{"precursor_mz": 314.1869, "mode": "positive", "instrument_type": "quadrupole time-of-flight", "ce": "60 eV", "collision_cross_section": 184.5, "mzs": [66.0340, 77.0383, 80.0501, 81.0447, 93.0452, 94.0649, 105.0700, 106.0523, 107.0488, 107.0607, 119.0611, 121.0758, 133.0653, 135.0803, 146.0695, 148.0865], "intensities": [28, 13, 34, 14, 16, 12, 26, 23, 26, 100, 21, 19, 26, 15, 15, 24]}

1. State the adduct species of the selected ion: [M+H]+
2. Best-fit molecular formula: C18H23N3O2
3. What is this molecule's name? 4-{1-[2-(methoxymethyl)-6-methylpyrimidin-4-yl]piperidin-4-yl}phenol
4. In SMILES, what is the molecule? COCc1nc(C)cc(N2CCC(c3ccc(O)cc3)CC2)n1
